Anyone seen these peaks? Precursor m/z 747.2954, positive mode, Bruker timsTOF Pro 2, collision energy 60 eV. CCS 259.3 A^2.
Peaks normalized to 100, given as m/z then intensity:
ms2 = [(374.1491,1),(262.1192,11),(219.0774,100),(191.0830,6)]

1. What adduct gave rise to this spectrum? [2M+H]+
2. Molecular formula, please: C19H20FN3O4
3. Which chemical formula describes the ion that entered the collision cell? C38H41F2N6O8+
4. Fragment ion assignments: 262.1192 C13H16N3O3+
5. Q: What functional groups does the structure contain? amide; benzene ring; aryl fluoride
6. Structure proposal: CC(=O)Nc1cc(NC(C)=O)cc(C(=O)NCCOc2ccccc2F)c1
